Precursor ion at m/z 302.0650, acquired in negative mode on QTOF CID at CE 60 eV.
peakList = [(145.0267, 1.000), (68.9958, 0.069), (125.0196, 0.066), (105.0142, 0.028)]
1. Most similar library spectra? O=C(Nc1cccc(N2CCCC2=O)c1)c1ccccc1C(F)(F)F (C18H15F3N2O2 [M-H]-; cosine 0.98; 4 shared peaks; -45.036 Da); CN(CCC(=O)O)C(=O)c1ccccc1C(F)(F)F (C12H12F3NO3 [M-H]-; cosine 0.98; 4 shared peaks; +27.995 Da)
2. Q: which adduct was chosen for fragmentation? [M-H]-
3. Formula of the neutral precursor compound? C13H12F3NO4
4. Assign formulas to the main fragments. 145.0267 C7H4F3-; 125.0196 C7H3F2-; 68.9958 CF3-
5. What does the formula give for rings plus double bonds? 7
6. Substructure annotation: carboxylic acid, amide, benzene ring, morpholine, trifluoromethyl
7. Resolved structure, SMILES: O=C(O)C1CN(C(=O)c2ccccc2C(F)(F)F)CCO1
